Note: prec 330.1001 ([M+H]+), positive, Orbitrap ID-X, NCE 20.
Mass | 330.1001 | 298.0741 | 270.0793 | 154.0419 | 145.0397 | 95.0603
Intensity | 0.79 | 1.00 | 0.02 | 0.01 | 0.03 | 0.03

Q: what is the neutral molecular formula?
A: C17H16ClN3O2
Q: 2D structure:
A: COC(CNc1cc(=O)n2ccccc2n1)c1ccccc1Cl
